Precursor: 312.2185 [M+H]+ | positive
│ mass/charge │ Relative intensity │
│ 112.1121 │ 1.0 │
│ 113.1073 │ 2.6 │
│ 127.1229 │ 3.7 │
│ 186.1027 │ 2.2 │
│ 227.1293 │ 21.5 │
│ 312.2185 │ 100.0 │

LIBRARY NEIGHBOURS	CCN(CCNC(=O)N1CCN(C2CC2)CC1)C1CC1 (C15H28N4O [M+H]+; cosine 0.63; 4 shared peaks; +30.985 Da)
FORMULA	C18H25N5
PRECURSOR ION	C18H26N5+
SMILES	c1(C)nnc(-c2cccc(C)c2)nc1N1CCN(CCC)CC1
INSTRUMENT	Orbitrap ID-X
COLLISION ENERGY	NCE 20
